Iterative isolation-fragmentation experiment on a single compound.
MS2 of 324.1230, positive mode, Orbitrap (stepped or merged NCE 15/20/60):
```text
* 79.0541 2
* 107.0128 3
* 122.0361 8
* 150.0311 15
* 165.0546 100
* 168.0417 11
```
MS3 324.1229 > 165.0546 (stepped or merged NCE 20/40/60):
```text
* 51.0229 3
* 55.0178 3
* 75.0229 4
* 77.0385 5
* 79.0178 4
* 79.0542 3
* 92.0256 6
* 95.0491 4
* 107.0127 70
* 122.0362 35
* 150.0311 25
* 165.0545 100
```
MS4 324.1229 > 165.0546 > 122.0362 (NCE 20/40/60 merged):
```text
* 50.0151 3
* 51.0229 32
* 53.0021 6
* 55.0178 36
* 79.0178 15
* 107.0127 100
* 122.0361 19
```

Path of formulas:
C19H18NO4+ -(C10H9NO)-> C9H9O3+ -(C2H3O)-> C7H6O2+
{"adduct": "[M+H]+", "formula": "C19H17NO4", "smiles": "COc1cccc(OC)c1C(=O)Oc1cccc2ccc(C)nc12", "name": "GNF-Pf-1456"}
